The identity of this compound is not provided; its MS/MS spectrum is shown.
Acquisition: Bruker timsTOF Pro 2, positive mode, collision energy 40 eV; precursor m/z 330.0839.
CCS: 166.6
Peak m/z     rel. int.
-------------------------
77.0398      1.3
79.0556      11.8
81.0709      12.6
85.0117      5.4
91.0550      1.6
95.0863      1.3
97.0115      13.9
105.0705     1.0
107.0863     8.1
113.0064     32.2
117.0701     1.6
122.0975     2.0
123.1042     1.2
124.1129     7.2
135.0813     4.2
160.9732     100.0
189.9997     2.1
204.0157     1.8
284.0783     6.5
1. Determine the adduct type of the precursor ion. [M+H]+
2. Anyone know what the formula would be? C14H19NO4S2
3. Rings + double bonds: 6
4. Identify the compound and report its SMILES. C1CCC2CC(C(=O)O)N(S(=O)(=O)c3cc(C)cs3)C2C1
5. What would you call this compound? 1-[(4-methylthiophen-2-yl)sulfonyl]-octahydro-1H-indole-2-carboxylic acid
